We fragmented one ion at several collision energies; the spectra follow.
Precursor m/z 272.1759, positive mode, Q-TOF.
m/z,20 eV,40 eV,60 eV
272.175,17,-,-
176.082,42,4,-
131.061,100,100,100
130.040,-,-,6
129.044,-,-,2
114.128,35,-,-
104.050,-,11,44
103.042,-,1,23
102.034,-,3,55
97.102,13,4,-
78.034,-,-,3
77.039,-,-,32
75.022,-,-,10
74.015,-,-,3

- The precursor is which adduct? [M+H]+
- Identify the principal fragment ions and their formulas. 176.082 C9H10N3O+; 131.061 C8H7N2+; 114.128 C7H16N+; 104.050 C7H6N+; 103.042 C7H5N+; 102.034 C7H4N+; 97.102 C7H13+; 77.039 C6H5+
- Top-ranked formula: C16H21N3O
- SMILES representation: CC1CCCC(NC(=O)CNc2ccc(C#N)cc2)C1
